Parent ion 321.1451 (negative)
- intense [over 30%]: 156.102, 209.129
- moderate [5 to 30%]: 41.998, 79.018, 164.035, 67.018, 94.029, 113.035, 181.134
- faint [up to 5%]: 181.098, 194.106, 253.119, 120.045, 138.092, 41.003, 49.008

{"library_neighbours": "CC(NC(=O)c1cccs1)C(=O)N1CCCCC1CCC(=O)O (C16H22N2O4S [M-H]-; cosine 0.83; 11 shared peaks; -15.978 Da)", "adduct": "[M-H]-", "neutral_mass": "322.1529", "formula": "C16H22N2O5", "diagnostic_ions": "41.998 = cyanate", "groups": "carboxylic acid, amide, piperidine, furan", "smiles": "CC(NC(=O)c1ccco1)C(=O)N1CCCC(CCC(=O)O)C1", "instrument": "Orbitrap ID-X", "collision_energy": "NCE 45%"}
